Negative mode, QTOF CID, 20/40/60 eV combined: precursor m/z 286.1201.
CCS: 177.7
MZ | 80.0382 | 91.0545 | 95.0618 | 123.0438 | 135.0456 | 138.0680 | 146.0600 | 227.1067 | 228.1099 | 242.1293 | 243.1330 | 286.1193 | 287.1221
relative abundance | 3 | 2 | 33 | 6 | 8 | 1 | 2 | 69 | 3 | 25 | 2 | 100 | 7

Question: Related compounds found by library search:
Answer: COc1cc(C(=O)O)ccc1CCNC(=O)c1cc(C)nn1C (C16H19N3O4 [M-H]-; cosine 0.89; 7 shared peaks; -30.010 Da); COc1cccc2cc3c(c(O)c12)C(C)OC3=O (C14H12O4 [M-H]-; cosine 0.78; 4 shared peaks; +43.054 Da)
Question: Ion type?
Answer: [M-H]-
Question: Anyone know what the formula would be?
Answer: C15H17N3O3
Question: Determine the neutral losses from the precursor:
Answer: CO2 (carbon dioxide) to 242.1293
Question: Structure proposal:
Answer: c1(CCNC(=O)c2cc(C)nn2C)ccc(C(=O)O)cc1
